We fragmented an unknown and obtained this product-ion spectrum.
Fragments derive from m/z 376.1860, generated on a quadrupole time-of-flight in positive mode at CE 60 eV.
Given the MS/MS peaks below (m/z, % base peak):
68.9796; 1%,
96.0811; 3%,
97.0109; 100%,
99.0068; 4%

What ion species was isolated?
[M+H]+
Which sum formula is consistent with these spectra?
C20H26FN3OS
Give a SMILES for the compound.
O=C(NCCc1ccccc1F)NCC1CCN(Cc2cccs2)CC1
